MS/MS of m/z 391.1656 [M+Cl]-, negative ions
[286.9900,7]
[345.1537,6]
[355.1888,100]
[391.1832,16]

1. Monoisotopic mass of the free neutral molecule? 356.1961
2. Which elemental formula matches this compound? C18H24N6O2
3. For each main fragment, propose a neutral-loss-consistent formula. 355.1888 C18H23N6O2-
4. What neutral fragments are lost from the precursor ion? ClH (hydrogen chloride) to 355.1888
5. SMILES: Cc1cn[nH]c1C(=O)N1CCN(C(=O)c2[nH]ncc2C)C2CCCCC21
6. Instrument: Orbitrap ID-X
7. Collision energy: NCE 15
